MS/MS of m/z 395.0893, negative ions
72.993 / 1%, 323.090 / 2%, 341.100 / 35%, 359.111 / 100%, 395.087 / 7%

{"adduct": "[M+Cl]-", "neutral_mass": "360.1209", "formula": "C19H20O7", "fragments": "359.111 C19H19O7-; 341.100 C19H17O6-", "neutral_losses": "ClH (hydrogen chloride) to 359.111", "smiles": "CC1CC(=O)C2C(O)(C1)CC(O)C13OC21C(=O)c1cccc(O)c1C3O", "instrument": "Orbitrap ID-X", "collision_energy": "NCE 15"}
